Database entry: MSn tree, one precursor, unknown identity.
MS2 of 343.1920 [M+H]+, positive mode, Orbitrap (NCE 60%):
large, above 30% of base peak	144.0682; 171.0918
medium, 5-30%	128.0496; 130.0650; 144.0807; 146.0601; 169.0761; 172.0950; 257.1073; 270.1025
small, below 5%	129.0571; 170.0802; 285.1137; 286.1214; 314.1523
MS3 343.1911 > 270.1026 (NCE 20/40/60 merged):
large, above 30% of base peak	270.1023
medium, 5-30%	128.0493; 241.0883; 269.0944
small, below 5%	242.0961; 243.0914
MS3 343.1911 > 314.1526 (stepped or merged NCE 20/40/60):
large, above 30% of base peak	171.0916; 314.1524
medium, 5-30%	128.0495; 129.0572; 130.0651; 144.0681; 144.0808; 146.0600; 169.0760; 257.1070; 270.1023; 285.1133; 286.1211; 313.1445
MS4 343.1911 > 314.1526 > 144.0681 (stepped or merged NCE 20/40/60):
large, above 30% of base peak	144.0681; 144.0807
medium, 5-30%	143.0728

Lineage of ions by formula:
C22H23N4+ -(C4H11N)-> C18H12N3+
C22H23N4+ -(C2H5)-> C20H18N4+ -(C11H10N2)-> C9H8N2+
- Predicted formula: C22H22N4
- Proposed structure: CCn1c(=NN=c2ccc3ccccc3n2CC)ccc2ccccc21
